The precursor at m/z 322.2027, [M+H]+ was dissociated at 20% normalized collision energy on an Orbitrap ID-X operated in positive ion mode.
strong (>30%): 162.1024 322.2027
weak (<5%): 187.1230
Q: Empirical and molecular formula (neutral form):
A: C19H23N5
Q: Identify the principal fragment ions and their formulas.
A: 162.1024 C9H12N3+
Q: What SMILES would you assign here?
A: CCc1cnc(N2CC(n3c(C(C)C)nc4ccccc43)C2)nc1
